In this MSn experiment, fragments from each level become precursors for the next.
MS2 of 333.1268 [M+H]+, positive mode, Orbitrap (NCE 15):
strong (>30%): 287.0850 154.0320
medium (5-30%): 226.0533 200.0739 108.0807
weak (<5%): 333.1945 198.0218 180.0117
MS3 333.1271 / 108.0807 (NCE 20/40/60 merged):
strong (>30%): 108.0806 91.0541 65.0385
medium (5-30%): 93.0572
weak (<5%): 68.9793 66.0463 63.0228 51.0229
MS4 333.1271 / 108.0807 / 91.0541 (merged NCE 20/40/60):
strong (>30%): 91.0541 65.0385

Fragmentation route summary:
C17H21N2O3S+, minus C10H11NO3S gives C7H10N+, minus H3N gives C7H7+
1. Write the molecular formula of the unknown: C17H20N2O3S
2. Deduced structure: O(CC)C(=O)c1c(NC(=O)Nc2ccccc2C)sc(C)c1C
